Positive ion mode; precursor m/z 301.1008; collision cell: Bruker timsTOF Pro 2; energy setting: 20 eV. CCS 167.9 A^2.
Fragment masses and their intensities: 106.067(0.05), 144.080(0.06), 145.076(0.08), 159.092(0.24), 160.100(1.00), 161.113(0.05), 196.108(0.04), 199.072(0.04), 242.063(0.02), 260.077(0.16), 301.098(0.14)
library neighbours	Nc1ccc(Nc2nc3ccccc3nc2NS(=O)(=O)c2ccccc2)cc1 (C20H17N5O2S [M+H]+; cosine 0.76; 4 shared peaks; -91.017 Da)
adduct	[M+H]+
candidate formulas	C16H16N2O2S (+0.9 ppm), C11H11F3N6O (-3.7 ppm), C11H16F4N2OS (+5.3 ppm), C7H15F2N6O3P (+8.0 ppm), C9H16F3N4O2P (-9.2 ppm); 49 CHNOPSFCl formulas within 10 ppm
formula	C16H16N2O2S
groups	aniline nitrogen, nitrile, sulfonamide, benzene ring
smiles	Cc1ccc(N(CCC#N)S(=O)(=O)c2ccccc2)cc1
